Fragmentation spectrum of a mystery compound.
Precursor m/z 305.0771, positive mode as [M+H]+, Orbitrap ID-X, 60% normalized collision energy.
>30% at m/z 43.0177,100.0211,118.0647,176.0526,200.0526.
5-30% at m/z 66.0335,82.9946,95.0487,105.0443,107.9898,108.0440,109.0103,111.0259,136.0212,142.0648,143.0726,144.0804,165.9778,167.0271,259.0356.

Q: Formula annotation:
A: C15H16N2OS2
Q: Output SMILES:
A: CCSc1nc(=S)n(-c2ccccc2)c(C)c1C(C)=O
